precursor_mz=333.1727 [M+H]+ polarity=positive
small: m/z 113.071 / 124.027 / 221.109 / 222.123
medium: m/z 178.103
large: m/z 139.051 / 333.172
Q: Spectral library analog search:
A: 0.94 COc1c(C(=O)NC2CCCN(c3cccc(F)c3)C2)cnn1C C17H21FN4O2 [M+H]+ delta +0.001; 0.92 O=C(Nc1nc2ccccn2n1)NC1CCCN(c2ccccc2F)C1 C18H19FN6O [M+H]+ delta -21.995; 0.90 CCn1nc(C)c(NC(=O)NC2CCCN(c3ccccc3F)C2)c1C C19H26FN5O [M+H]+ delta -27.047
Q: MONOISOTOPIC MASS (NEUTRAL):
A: 332.1649
Q: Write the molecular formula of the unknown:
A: C17H21FN4O2
Q: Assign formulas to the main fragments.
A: 222.123 C11H16N3O2+; 178.103 C11H13FN+; 139.051 C6H7N2O2+
Q: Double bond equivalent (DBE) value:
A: 9
Q: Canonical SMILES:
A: COc1c(C(=O)NC2CCCN(c3ccccc3F)C2)cnn1C
Q: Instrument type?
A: Bruker timsTOF Pro 2
Q: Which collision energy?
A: 20 eV
Q: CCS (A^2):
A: 177.3
